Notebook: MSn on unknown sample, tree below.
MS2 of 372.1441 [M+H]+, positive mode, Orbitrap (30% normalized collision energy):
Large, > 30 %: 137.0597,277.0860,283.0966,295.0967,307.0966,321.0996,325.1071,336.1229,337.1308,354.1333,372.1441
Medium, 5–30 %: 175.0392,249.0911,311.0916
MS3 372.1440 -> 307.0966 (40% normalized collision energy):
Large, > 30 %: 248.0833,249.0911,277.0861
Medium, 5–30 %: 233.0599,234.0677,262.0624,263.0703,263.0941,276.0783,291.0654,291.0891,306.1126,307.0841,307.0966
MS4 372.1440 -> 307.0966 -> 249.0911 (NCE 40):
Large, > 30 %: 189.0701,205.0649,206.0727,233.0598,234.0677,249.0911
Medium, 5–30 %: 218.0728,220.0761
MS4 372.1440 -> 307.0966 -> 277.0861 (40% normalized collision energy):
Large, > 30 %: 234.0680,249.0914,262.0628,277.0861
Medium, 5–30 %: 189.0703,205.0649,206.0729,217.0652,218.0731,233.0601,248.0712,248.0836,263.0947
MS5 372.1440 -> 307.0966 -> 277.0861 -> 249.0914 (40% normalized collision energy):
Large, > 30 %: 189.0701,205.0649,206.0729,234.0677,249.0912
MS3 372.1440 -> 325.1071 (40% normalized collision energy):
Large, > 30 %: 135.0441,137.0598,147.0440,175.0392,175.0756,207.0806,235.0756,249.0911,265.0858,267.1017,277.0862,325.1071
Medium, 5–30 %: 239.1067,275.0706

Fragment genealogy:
C20H22NO6+ -(CH7NO2)-> C19H15O4+ -(C2H2O2)-> C17H13O2+
C20H22NO6+ -(CH7NO2)-> C19H15O4+ -(CH2O)-> C18H13O3+ -(CO)-> C17H13O2+
C20H22NO6+ -(CH5NO)-> C19H17O5+
formula: C20H21NO6
name: Fumaritine N-oxide
smiles: COc1cc2c(cc1O)C1(Cc3ccc4c(c3C1O)OCO4)[N+](C)([O-])CC2
